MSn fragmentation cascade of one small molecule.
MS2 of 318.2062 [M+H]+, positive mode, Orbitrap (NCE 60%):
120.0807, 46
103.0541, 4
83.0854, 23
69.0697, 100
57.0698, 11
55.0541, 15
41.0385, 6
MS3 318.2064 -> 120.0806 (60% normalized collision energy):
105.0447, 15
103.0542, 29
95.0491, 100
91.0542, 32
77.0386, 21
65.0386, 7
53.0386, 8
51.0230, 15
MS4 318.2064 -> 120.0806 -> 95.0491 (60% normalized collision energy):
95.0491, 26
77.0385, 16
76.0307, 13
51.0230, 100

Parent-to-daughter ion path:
C19H28NO3+ -(C11H18O3)-> C8H10N+
FORMULA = C19H27NO3
SMILES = CC(C)C1CCC(C(=O)NC(Cc2ccccc2)C(=O)O)CC1
NAME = nateglinide
